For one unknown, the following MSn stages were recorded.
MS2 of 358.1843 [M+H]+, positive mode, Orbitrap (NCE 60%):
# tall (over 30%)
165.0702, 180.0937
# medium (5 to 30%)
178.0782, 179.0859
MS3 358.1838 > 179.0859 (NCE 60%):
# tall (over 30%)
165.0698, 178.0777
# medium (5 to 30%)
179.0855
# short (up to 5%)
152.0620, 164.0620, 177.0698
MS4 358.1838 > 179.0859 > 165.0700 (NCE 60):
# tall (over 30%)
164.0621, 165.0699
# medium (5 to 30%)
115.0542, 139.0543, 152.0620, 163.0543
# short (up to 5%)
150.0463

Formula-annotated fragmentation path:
C21H28NO2S+ -(C7H17NO2S)-> C14H11+ -(CH2)-> C13H9+
{"formula": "C21H27NO2S", "smiles": "Cc1ccc(C(NC2CCCCC2)c2cccc(S(C)(=O)=O)c2)cc1"}
